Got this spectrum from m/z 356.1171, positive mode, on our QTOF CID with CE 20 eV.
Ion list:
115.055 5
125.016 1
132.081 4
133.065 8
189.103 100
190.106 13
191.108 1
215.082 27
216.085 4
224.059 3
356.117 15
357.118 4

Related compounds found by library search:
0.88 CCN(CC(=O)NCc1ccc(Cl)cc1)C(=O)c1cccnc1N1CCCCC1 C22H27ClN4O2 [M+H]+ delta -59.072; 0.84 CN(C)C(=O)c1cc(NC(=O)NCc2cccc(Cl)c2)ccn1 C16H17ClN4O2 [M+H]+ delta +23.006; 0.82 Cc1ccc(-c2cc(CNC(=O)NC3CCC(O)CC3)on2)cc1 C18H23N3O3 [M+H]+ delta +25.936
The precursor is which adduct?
[M+H-H2O]+
Monoisotopic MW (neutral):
373.1193
Formula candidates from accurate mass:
C19H20ClN3O3 (+2.9 ppm), C13H22ClF2N3O5 (-3.3 ppm), C17H22ClF2N3S (+3.4 ppm), C14H20ClF4N3O2 (+6.4 ppm); 102 CHNOPSFCl formulas within 10 ppm
What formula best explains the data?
C19H20ClN3O3
SMILES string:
O=C(CNC(=O)NCc1ccc(Cl)cc1)NC1c2ccccc2CC1O
